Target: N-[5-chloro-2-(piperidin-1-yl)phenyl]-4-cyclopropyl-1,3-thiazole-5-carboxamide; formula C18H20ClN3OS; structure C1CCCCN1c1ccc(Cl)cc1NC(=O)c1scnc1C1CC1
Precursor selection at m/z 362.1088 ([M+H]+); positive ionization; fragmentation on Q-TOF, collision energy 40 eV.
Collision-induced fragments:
97.011  41 / 124.022  100 / 152.017  36 / 154.033  2 / 205.054  3 / 207.069  6
